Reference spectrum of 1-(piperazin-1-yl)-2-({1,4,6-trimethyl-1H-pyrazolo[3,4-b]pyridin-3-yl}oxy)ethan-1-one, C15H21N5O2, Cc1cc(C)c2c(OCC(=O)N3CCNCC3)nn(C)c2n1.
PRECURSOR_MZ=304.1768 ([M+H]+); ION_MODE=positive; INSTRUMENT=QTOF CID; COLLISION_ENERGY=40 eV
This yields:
m/z|intensità|assegnazione
85.0772|6.6|C4H9N2+
99.0927|14.3|C5H11N2+
106.0659|9.9|
107.0735|7.7|
134.0610|7.4|
136.0766|6.8|
162.1036|28.1|C9H12N3+
163.0848|21.1|
176.0828|9.1|C9H10N3O+
177.0904|44.4|
178.0978|37.7|C9H12N3O+
190.0981|100.0|C10H12N3O+
CCS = 176.1
